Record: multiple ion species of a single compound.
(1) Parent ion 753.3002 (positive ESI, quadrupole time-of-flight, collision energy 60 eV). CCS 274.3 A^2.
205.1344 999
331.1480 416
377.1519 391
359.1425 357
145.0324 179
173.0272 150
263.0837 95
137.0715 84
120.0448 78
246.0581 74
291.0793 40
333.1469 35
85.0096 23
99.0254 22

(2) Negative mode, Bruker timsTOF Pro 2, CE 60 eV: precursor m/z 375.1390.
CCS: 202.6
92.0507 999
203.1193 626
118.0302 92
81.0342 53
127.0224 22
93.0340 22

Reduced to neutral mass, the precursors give 376.1465 from 753.3002 as [2M+H]+; 376.1463 from 375.1390 as [M-H]-.
Composition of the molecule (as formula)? C19H24N2O4S. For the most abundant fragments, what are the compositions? from the [M-H]- precursor, 203.1193 C12H15N2O-, 118.0302 C7H4NO-, 92.0507 C6H6N-, 81.0342 C5H5O-. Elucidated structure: C1CSCC1(CC(=O)Nc1ccc(C(=O)NC2CCCC2)cc1)C(=O)O. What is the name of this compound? 3-({[4-(cyclopentylcarbamoyl)phenyl]carbamoyl}methyl)thiolane-3-carboxylic acid.
